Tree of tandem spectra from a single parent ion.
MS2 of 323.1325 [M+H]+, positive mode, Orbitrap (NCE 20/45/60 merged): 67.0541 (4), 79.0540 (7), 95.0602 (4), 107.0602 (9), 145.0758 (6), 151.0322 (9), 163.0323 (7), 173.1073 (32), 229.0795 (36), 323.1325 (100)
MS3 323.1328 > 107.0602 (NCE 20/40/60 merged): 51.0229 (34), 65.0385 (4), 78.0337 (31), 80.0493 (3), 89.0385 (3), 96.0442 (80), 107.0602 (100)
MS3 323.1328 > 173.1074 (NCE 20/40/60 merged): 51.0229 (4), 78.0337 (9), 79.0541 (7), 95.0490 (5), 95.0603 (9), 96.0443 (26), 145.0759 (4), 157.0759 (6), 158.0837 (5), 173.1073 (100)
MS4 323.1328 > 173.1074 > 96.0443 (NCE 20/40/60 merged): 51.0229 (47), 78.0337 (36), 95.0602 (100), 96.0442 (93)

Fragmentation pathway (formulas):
C18H19N4S+ -(C12H12N2S)-> C6H7N2+
C18H19N4S+ -(C7H6N2S)-> C11H13N2+
Molecular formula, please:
C18H18N4S
Any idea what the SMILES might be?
N1(c2nc3ccccc3s2)CCC2CN(c3ccccn3)CC21
What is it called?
2-[5-(pyridin-2-yl)-octahydropyrrolo[2,3-c]pyrrol-1-yl]-1,3-benzothiazole
